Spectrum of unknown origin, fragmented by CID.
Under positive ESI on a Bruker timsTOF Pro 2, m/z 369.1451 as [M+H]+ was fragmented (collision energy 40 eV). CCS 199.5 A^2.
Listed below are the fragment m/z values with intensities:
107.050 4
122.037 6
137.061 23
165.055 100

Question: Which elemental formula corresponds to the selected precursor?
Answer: C20H21N2O5+
Question: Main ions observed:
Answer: 165.055 C9H9O3+; 137.061 C8H9O2+; 122.037 C7H6O2+
Question: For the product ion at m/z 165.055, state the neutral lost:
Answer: C11H12N2O2
Question: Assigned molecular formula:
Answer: C20H20N2O5
Question: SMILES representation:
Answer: COc1cc(OC)cc(C(=O)Nc2ccc(CN3C(=O)CCC3=O)cc2)c1
